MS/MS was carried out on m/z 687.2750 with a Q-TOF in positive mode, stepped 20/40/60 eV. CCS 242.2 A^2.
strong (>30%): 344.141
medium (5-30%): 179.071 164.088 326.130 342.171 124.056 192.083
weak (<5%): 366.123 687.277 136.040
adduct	[2M+H]+
formula	C18H18FN3O3
fragments	326.130 C18H17FN3O2+, 164.088 C10H11FN+, 124.056 C7H7FN+
groups	amide, lactam, benzene ring, pyridine, aryl fluoride
smiles	c1cc(C(=O)NC2CCCN(c3ccccc3F)C2=O)cc(=O)n1C
